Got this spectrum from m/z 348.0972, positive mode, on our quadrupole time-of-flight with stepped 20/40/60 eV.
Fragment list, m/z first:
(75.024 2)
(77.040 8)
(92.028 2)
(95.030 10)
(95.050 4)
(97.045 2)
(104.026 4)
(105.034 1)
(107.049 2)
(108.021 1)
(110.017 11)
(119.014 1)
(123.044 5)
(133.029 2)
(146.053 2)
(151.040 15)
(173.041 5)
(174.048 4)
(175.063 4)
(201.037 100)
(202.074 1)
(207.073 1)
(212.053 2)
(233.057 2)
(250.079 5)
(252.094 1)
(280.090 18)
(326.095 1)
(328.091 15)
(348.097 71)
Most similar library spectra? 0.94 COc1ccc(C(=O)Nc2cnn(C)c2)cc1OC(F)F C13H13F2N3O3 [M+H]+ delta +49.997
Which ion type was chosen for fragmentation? [M+H]+
Monoisotopic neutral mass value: 347.0893
Suggest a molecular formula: C14H13F4N3O3
Major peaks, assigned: 328.091 C14H13F3N3O3+; 201.037 C9H7F2O3+; 151.040 C8H7O3+
Can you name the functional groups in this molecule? amide, methoxy, benzene ring, pyrazole
Write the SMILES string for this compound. c1(NC(=O)c2ccc(OC)c(OC(F)F)c2)cnn(CC(F)F)c1
